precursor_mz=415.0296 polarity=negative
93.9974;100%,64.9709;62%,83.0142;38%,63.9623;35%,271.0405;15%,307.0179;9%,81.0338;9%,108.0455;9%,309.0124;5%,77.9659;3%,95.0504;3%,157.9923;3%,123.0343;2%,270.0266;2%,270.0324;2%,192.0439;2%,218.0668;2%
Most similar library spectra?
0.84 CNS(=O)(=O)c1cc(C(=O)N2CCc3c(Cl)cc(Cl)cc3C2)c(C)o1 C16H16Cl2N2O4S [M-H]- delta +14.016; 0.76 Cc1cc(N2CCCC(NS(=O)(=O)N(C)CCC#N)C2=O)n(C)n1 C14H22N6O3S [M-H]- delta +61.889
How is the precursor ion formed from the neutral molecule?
[M-H]-
Determine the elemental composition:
C17H18Cl2N2O4S
Deduce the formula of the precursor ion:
C17H17Cl2N2O4S-
Annotated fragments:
108.0455 C6H6NO-, 93.9974 CH4NO2S-, 81.0338 C5H5O-, 77.9659 NO2S-, 64.9709 HO2S-, 63.9623 O2S-
Canonical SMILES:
CNS(=O)(=O)c1cc(C(=O)N2CCc3c(Cl)cc(Cl)cc3C2C)c(C)o1
Instrument:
Bruker timsTOF Pro 2
Collision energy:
60 eV
CCS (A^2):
202.8
